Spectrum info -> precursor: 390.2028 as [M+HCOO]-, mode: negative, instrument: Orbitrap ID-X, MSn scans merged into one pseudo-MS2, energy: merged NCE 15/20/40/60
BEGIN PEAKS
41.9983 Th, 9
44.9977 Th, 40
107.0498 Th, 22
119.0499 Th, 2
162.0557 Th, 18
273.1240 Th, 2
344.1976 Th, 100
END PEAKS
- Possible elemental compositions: C15H31F3NO2P (+0.4 ppm), C13H28N7O2P (+1.1 ppm), C19H27N3O3 (-1.9 ppm), C10H29FN7O3P (-2.2 ppm), C12H24FN9O2 (+2.6 ppm); 14 CHNOPSFCl formulas within 5 ppm
- From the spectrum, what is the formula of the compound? C19H27N3O3
- Which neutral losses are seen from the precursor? CH2O2 (formic acid from the adduct) to 344.1976
- 2D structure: C1(C(=O)N2CCCC2)CCN(C(=O)NCCc2cccc(O)c2)CC1
